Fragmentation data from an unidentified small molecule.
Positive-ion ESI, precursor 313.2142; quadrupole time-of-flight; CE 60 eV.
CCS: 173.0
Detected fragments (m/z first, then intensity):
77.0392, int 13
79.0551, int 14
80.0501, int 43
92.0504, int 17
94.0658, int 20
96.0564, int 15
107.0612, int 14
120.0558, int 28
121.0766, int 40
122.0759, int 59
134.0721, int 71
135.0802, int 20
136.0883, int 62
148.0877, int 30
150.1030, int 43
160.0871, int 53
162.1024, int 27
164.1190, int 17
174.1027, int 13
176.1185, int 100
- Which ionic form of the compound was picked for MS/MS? [M+H]+
- Precursor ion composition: C17H25N6+
- Molecular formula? C17H24N6
- How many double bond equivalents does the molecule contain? 9
- SMILES: Cc1nc(C)c(C)c(N2CCCC(c3nncn3C3CC3)C2)n1
